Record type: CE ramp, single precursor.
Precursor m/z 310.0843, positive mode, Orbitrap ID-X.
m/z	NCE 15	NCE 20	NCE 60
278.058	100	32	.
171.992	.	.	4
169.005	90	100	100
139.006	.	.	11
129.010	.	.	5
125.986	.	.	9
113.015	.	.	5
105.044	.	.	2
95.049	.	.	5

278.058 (C14H13ClNO3+) is most intense at low collision energy but is overtaken by 169.005 (C8H6ClO2+) at high collision energy.
Precursor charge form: [M+H]+. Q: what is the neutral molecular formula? C15H16ClNO4. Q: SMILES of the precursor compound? COc1ccc(Cl)cc1C(=O)NCC(OC)c1ccco1.
